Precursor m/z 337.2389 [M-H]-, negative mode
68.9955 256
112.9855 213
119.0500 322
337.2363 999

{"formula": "C20H34O4", "groups": "carboxylic acid, alcohol", "smiles": "CC(=CCO)CCC1C(C)(O)CCC2C(C)(C(=O)O)CCCC12C", "instrument": "Orbitrap ID-X", "collision_energy": "NCE 45%"}
